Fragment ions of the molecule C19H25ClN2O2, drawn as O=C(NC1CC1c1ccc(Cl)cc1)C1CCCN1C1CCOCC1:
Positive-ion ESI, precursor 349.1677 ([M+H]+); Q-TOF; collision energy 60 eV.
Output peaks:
67.055:8[C5H7+] 70.066:28[C4H8N+] 84.082:18[C5H10N+] 110.097:100[C7H12N+] 115.055:6[C9H7+] 116.062:7[C9H8+] 151.031:6[C9H8Cl+] 154.124:38[C9H16NO+]
